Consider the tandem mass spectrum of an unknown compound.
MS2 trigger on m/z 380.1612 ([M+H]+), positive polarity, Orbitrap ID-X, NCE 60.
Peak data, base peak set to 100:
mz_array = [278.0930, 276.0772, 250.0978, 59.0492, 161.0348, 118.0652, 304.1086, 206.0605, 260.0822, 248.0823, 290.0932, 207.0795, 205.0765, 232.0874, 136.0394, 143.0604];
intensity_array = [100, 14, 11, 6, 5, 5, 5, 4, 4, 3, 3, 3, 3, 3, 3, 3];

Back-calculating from [M+H]+, 380.1612 - 1.0073 yields a neutral mass of 379.1539 Da.
Within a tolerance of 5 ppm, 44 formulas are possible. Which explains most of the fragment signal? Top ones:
C12H23FN7O4P +1.6 ppm, 96%
C21H21N3O4 +1.9 ppm, 100%
C11H19F2N9O4 +2.9 ppm, 94%
In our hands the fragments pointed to C21H21N3O4: +1.9 ppm, RDBE 13.
Product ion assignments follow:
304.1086 C18H14N3O2+, loss of C3H8O2
278.0930 C16H12N3O2+, loss of C5H10O2
276.0772 C16H10N3O2+, loss of C5H12O2
260.0822 C16H10N3O+, loss of C5H12O3
250.0978 C15H12N3O+, loss of C6H10O3
118.0652 C8H8N+, loss of C13H14N2O4
59.0492 C3H7O+, loss of C18H15N3O3
Answer: C21H21N3O4, C#Cc1cccc(Nc2ncnc3cc(OCCOC)c(OCCO)cc23)c1
Classification: Organoheterocyclic compounds > Diazanaphthalenes > Benzodiazines
